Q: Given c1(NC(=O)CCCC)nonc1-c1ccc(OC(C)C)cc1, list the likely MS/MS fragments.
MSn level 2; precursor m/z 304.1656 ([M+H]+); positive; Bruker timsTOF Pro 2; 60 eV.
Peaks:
Big peaks (over 30%): [119.037, 121.029]
Mid-size peaks (5 to 30%): [91.042, 93.034 [C6H5O+]]
Small peaks (up to 5%): [90.035, 102.034, 103.042, 160.050 [C8H6N3O+]]
